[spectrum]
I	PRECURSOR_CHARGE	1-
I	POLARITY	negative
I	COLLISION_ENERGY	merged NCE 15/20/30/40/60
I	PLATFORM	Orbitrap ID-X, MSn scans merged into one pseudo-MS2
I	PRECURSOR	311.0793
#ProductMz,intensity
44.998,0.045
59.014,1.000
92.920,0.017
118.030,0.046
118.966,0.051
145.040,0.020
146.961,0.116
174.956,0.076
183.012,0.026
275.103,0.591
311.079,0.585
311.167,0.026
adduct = [M+Cl]-
formula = C14H16N2O4
fragments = 118.030 C7H4NO-; 59.014 C2H3O2-; 44.998 CHO2-
class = 1-benzopyrans
groups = amide; alcohol; nitrile; benzene ring
smiles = CC(=O)N(O)C1c2cc(C#N)ccc2OC(C)(C)C1O
